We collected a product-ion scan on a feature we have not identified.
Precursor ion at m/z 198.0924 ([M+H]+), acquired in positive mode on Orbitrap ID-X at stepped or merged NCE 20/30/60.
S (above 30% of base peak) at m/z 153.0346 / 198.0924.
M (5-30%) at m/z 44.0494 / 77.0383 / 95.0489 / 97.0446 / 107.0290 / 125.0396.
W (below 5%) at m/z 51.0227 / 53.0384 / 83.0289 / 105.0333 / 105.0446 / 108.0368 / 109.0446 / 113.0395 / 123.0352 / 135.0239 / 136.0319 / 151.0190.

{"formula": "C10H12FNO2", "smiles": "CN(C)Cc1cc(C(=O)O)ccc1F"}
